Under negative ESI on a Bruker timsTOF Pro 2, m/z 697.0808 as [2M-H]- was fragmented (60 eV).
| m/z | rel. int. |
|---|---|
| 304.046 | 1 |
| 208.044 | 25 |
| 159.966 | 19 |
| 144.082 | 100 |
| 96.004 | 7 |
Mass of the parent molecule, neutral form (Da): 349.0442
Give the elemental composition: C16H15NO4S2
Write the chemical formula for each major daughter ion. 208.044 C10H10NO2S-; 159.966 C5H4O2S2-; 144.082 C10H10N-
Give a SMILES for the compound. c1(CC(=O)O)ccc(S(=O)(=O)N2CC3(CC3)c3ccccc32)s1
